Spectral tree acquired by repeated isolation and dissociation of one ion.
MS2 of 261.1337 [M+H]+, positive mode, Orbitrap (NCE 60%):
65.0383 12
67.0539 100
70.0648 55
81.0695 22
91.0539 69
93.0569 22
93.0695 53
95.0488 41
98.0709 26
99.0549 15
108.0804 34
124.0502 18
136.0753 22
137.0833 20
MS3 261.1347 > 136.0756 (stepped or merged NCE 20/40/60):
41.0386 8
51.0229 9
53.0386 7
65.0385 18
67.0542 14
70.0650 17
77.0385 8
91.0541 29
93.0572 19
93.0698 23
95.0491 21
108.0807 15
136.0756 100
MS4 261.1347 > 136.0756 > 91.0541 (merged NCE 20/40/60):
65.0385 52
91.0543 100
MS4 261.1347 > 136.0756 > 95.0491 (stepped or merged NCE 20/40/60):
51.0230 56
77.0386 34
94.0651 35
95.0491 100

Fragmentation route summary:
C13H17N4O2+ -(C5H7N3O)-> C8H10NO+ -(CH3NO)-> C7H7+
C13H17N4O2+ -(C5H7N3O)-> C8H10NO+ -(C2H3N)-> C6H7O+
Formula	C13H16N4O2
Smiles	CC(C)c1cc(C(=O)Nc2ccnn2C)cc(=O)[nH]1
Name	2-hydroxy-N-(1-methyl-1H-pyrazol-5-yl)-6-(propan-2-yl)pyridine-4-carboxamide
